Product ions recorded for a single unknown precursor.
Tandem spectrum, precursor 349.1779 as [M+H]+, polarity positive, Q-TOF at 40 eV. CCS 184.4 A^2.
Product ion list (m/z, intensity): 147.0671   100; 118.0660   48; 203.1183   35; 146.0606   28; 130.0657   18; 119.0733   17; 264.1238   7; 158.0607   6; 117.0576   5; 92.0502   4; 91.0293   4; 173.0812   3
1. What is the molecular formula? C19H20N6O
2. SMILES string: Cc1cc(C#N)nc(NCC2CC(=O)N(C3CC3)C2c2cccnc2)n1
